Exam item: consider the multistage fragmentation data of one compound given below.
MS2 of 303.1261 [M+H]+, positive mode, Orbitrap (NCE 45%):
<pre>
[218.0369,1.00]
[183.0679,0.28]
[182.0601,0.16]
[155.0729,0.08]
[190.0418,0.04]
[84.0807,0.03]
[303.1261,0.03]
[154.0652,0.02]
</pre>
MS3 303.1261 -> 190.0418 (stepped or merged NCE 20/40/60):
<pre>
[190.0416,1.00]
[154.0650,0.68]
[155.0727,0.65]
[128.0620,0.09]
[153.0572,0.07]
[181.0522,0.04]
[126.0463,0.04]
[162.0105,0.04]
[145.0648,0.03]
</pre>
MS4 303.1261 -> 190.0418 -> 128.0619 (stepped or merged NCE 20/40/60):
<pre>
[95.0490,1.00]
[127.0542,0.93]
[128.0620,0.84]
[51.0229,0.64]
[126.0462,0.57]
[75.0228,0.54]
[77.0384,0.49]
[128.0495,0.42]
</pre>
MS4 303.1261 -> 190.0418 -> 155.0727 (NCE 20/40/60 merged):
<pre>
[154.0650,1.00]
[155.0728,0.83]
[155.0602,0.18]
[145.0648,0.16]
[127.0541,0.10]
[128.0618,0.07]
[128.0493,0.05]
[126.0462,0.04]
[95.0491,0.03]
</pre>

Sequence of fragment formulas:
C17H20ClN2O+ -(C6H11NO)-> C11H9ClN+ -(Cl)-> C11H9N+
formula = C17H19ClN2O
smiles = Clc1ccccc1Oc1ncccc1CN1CCCCC1
